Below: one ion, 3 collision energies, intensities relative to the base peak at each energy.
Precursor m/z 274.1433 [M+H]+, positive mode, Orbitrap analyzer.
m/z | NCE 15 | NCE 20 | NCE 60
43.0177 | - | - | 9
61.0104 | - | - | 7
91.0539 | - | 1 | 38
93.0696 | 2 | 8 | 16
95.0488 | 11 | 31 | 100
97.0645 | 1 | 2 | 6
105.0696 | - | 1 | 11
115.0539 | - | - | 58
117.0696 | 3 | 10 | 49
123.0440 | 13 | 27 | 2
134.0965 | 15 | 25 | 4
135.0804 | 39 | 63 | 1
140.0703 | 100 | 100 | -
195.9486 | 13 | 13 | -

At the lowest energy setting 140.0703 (C7H10NO2+) is the base peak; at the highest, 95.0488 (C6H7O+) is.
- Determine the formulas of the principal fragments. 140.0703 C7H10NO2+; 135.0804 C9H11O+; 134.0965 C9H12N+; 123.0440 C7H7O2+; 117.0696 C9H9+; 115.0539 C9H7+; 105.0696 C8H9+; 95.0488 C6H7O+
- Which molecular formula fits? C16H19NO3
- SMILES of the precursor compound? Cc1ccc(CC(=O)NC(CO)c2ccccc2C)o1
